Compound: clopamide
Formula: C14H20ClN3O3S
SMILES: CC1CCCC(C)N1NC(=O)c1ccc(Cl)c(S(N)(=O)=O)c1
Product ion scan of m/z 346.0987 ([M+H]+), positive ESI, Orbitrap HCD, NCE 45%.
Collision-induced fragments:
44.0496 (4) [C2H6N+]; 55.0542 (100) [C4H7+]; 69.0699 (20) [C5H9+]; 70.0651 (3) [C4H8N+]; 90.0339 (4); 97.1012 (12) [C7H13+]; 98.0965 (20) [C6H12N+]; 98.9997 (5); 112.1121 (25) [C7H14N+]; 126.0105 (7) [C6H5ClN+]; 141.0215 (3) [C6H6ClN2+]; 151.9900 (5) [C7H3ClNO+]; 169.0165 (60) [C7H6ClN2O+]; 174.9614 (6) [C6H4ClO2S+]; 191.9878 (3) [C6H7ClNO2S+]; 217.9678 (9) [C7H5ClNO3S+]; 250.0048 (78) [C7H9ClN3O3S+]; 250.9888 (10); 276.0201 (4) [C9H11ClN3O3S+]; 346.0981 (5) [C14H21ClN3O3S+]
